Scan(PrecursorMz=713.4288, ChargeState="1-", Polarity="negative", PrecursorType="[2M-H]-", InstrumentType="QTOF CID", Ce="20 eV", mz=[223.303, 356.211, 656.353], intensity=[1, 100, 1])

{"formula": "C19H27N5O2", "fragments": "356.211 C19H26N5O2-"}
